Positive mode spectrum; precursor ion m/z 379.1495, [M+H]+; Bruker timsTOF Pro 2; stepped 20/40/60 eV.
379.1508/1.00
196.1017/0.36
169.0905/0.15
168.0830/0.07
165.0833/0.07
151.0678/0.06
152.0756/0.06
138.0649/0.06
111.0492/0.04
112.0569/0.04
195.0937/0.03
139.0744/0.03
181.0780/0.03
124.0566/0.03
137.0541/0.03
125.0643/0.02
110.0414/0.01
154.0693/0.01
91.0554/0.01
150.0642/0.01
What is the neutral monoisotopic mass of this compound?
378.1413
Formula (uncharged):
C19H23FN2O3S
How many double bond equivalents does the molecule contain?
9
What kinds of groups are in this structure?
aniline nitrogen, sulfonamide, benzene ring, morpholine, aryl fluoride
Propose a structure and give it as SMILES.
CC(C)c1ccc(S(=O)(=O)Nc2cc(F)cc(N3CCOCC3)c2)cc1
